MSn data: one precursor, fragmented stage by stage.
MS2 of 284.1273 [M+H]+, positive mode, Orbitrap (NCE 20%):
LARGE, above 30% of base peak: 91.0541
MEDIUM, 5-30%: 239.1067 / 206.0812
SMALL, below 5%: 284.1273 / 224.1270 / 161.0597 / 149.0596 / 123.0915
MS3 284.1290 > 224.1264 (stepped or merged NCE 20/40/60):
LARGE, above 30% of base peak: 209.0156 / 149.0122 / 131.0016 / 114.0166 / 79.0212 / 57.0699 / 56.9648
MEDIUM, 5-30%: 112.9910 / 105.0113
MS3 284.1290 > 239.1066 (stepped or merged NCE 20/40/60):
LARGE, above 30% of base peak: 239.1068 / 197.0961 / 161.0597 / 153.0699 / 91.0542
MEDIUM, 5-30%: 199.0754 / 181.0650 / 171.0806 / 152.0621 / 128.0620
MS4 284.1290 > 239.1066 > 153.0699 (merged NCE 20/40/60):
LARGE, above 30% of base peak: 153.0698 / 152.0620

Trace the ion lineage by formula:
C17H18NO3+ -(C5)-> C12H18NO3+
C17H18NO3+ -(CH3NO)-> C16H15O2+
formula: C17H17NO3
smiles: CC1Oc2ccccc2OC1C(=O)NCc1ccccc1
